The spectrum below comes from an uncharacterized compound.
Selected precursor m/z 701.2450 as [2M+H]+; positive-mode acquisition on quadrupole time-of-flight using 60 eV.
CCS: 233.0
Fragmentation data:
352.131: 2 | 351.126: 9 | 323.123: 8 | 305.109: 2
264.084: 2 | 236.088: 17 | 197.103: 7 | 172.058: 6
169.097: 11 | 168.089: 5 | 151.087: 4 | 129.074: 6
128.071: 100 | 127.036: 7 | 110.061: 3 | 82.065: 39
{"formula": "C16H16F2N4O3", "smiles": "O=C(Cc1cccc(F)c1F)NC1CC(C(=O)O)CC1n1ccnn1"}
